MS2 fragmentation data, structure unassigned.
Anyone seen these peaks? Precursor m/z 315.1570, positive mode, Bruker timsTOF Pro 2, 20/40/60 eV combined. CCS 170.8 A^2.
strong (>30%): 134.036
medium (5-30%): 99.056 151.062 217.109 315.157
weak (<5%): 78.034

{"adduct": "[M+H]+", "formula": "C15H18N6O2", "name": "5-cyano-1-methyl-N-[(1S,2R)-2-[(1-methyl-1H-pyrazol-4-yl)oxy]cyclopentyl]-1H-pyrazole-4-carboxamide", "smiles": "Cn1cc(OC2CCCC2NC(=O)c2cnn(C)c2C#N)cn1"}
